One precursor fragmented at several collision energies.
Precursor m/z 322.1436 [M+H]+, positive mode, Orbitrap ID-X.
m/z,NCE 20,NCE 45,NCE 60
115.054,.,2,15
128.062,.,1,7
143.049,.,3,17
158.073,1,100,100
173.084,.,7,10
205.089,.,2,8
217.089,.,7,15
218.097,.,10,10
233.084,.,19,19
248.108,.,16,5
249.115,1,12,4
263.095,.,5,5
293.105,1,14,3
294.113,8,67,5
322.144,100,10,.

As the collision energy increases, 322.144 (C20H20NO3+) gives way to 158.073 (C11H10O+) as the dominant ion.
1. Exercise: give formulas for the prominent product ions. 294.113 C18H16NO3+, 293.105 C18H15NO3+, 249.115 C17H15NO+, 248.108 C17H14NO+, 233.084 C16H11NO+, 218.097 C16H12N+, 217.089 C16H11N+, 158.073 C11H10O+
2. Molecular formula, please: C20H19NO3
3. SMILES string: CCOC(=O)c1cccc(Nc2cc(OC)cc3ccccc23)c1
4. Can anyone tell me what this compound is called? CDC25B-IN-1
